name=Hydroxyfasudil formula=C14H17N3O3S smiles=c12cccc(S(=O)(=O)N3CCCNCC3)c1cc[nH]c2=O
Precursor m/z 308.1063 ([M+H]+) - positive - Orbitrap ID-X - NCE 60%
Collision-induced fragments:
44.049   40
56.049   21
58.065   45
68.049   32
69.057   9
70.065   47
73.076   9
85.076   14
89.038   46
98.084   14
99.091   100
101.107   31
117.033   10
128.049   13
132.044   70
133.028   9
144.044   49
145.052   9
146.060   83
160.039   46
